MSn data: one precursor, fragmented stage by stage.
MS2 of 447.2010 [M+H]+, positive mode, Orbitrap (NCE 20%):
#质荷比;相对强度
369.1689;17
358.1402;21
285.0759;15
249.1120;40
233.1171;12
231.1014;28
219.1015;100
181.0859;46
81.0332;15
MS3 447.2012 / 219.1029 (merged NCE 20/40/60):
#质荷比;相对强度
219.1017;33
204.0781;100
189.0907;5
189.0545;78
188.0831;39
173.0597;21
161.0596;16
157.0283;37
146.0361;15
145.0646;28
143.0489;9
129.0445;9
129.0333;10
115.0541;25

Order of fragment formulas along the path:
C24H31O8+, minus C11H16O5 gives C13H15O3+
From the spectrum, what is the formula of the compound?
C24H30O8
What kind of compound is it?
Lignans, neolignans and related compounds / Furanoid lignans
How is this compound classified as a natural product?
Shikimates and Phenylpropanoids / Lignans / Furofuranoid lignans
Tentative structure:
COc1cc(C2OCC3C(c4cc(OC)c(OC)c(OC)c4)OCC23)cc(OC)c1OC
Putative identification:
Yangambin
It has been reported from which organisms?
Magnolia biondii, Artemisia arborescens and 28 more
